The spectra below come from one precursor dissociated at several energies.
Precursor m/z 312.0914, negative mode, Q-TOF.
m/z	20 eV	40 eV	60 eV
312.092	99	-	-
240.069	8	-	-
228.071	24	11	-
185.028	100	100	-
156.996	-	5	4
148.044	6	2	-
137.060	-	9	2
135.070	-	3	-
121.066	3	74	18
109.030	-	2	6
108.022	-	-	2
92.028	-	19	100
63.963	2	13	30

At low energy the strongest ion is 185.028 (C8H9O3S-), but at high energy 92.028 (C6H4O-) outgrows it.
- What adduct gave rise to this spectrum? [M-H]-
- Assign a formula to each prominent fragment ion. 228.071 C10H14NO3S-, 185.028 C8H9O3S-, 121.066 C8H9O-, 92.028 C6H4O-, 63.963 O2S-
- From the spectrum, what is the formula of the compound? C14H19NO5S
- Translate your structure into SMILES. CCOc1cccc(S(=O)(=O)N(CC)C2(C(=O)O)CC2)c1
- Which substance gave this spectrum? 1-(N-ethyl-3-ethoxybenzenesulfonamido)cyclopropane-1-carboxylic acid
